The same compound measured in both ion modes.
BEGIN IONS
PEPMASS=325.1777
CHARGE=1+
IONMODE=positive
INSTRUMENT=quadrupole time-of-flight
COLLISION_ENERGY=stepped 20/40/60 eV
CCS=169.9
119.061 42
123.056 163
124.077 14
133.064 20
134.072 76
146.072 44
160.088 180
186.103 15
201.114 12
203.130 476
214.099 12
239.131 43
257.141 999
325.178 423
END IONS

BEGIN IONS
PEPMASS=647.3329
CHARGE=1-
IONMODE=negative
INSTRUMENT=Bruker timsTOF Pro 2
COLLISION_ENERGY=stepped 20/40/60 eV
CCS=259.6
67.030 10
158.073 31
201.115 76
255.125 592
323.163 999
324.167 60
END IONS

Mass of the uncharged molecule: 324.1704 from 325.1777 as [M+H]+; 324.1701 from 647.3329 as [2M-H]-.
FORMULA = C17H20N6O
FRAGMENTS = from the [2M-H]- precursor, 323.163 C17H19N6O-, 255.125 C14H15N4O-, 201.115 C11H13N4-, 158.073 C9H8N3-
SMILES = O=C(CCn1cccn1)N1CCN(c2nc3ccccc3[nH]2)CC1
